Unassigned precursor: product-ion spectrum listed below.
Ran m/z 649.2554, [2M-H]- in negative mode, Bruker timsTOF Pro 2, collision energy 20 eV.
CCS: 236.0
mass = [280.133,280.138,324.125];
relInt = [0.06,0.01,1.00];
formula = C19H19NO4
groups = carboxylic acid, amide, benzene ring, furan
smiles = O=C(O)c1ccc(CNC(=O)C2CC23CCCc2ccccc23)o1
